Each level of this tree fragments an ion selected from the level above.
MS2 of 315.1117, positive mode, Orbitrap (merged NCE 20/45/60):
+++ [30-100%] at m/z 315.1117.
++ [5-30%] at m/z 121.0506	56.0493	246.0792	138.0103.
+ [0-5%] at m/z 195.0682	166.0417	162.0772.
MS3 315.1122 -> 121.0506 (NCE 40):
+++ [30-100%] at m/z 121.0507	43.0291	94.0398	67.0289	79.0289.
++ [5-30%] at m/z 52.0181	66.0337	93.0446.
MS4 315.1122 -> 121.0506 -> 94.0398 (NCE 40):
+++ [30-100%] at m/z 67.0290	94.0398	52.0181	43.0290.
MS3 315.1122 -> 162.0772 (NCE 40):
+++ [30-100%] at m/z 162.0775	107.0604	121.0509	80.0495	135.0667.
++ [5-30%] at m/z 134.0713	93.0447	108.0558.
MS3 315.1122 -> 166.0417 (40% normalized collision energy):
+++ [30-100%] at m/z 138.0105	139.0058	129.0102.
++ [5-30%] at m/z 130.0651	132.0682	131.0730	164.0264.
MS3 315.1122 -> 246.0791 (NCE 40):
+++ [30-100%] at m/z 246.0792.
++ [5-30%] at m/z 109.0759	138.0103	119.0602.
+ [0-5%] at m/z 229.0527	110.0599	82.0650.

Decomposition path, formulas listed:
C15H16ClN6+ -(C10H11ClN2)-> C5H5N4+ -(CHN)-> C4H4N3+
C15H16ClN6+ -(C8H8ClN)-> C7H8N5+
C15H16ClN6+ -(C6H7N5)-> C9H9ClN+
Question: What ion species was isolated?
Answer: [M+H]+
Question: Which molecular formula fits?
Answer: C15H15ClN6
Question: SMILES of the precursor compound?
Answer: Clc1ccc(N2CCN(c3ccc4nncn4n3)CC2)cc1
